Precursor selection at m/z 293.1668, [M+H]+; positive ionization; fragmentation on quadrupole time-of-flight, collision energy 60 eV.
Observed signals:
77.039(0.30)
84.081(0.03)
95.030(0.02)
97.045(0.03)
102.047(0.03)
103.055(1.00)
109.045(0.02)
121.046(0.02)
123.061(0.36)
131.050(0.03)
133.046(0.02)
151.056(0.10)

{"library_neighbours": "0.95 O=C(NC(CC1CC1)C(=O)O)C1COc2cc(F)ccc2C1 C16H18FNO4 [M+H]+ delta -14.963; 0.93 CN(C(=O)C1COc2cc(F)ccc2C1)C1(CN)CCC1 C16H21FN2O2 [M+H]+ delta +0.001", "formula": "C16H21FN2O2", "fragments": "151.056 C9H8FO+, 123.061 C8H8F+, 102.047 C8H6+, 97.045 C6H6F+, 84.081 C5H10N+", "smiles": "NC1CCC(CC(=O)NC2CCOc3c(F)cccc32)C1"}
